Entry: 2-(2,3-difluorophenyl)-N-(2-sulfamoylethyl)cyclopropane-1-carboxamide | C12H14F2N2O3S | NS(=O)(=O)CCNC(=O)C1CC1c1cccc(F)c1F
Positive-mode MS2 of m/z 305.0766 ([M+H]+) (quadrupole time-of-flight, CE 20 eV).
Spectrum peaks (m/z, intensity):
picco 125.0383 int. 3
picco 153.0516 int. 6
picco 163.0361 int. 4
picco 181.0468 int. 100
picco 224.0886 int. 3
picco 288.0507 int. 22
picco 305.0773 int. 3
CCS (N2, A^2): 166.0
